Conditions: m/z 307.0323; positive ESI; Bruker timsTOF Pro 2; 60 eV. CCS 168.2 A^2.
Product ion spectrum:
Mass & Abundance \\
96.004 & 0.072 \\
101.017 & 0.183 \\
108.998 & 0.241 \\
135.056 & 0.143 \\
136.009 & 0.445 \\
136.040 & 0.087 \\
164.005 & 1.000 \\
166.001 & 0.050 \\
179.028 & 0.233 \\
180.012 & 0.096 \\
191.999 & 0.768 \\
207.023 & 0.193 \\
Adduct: [M+H]+
Formula: C12H10N4O2S2
Smiles: O(C)c1ccc2nc(NC(=O)c3snnc3C)sc2c1
Name: N-(6-methoxy-1,3-benzothiazol-2-yl)-4-methyl-1,2,3-thiadiazole-5-carboxamide
